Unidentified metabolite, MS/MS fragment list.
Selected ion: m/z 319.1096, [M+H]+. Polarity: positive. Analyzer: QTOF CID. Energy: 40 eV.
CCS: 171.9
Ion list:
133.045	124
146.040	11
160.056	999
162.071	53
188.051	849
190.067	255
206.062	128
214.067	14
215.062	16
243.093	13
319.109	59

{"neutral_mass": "318.1016", "fragments": "190.067 C11H9FNO+, 188.051 C11H7FNO+, 160.056 C10H7FN+", "formula": "C16H15FN2O4", "smiles": "Cc1nc2cc(F)ccc2cc1C(=O)N1CCOCC1C(=O)O"}
